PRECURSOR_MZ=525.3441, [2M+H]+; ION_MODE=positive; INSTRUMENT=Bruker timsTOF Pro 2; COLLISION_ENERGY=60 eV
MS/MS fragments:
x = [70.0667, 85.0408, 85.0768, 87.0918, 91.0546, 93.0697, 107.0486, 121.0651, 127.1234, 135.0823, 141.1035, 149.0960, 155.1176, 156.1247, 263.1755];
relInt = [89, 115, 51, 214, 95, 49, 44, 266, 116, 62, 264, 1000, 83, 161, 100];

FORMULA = C15H22N2O2
SMILES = C(CC)(Oc1cccc(C)c1)C(=O)N1CCC(N)C1
